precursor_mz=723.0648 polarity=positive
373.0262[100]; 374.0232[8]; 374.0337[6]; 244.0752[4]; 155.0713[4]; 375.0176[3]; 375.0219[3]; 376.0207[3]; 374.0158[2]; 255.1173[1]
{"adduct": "[2M+Na]+", "formula": "C13H13F3N2O2S2", "instrument": "Bruker timsTOF Pro 2", "collision_energy": "60 eV", "ccs": "258.0"}
